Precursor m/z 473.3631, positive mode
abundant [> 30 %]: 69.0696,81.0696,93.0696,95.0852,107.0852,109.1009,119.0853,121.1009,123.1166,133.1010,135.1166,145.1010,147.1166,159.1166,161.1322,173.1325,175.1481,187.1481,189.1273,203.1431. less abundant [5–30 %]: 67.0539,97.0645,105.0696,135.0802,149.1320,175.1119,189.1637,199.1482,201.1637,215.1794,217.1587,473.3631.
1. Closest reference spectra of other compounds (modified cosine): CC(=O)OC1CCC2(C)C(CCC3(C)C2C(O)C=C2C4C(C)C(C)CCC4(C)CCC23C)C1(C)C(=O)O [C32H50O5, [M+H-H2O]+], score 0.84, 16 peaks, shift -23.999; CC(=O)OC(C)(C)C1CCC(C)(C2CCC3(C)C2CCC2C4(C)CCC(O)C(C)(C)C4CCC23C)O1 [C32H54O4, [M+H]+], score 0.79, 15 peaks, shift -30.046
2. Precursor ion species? [M+H]+
3. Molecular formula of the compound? C30H48O4
4. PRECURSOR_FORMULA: C30H49O4+
5. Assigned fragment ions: 109.1009 C8H13+; 107.0852 C8H11+; 95.0852 C7H11+
6. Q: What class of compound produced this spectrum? Lipids and lipid-like molecules > Steroids and steroid derivatives > Cucurbitacins
7. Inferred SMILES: CC(C(O)C=CC(C)(C)O)C1CCC2(C)C3C(=O)C=C4C(CCC(O)C4(C)C)C3(C)CCC12C
8. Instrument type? Orbitrap ID-X
9. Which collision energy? NCE 45
